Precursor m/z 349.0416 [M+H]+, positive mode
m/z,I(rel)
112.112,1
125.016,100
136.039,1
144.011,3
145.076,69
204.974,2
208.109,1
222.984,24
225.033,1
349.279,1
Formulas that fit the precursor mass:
C10H16F3N2O2PS2 (+0.1 ppm), C9H13ClN8OS2 (+0.3 ppm), C19H6F2N2O3 (-0.9 ppm), C11H8ClF3N6O2 (-1.8 ppm), C14H12N4O3S2 (-2.2 ppm); 71 CHNOPSFCl formulas within 5 ppm
Formula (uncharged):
C14H12N4O3S2
Assign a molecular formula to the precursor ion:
C14H13N4O3S2+
2D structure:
Cc1ncc(C(=O)NS(=O)(=O)c2cnn(-c3ccccc3)c2)s1
Instrument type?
Orbitrap ID-X
Energy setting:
NCE 30
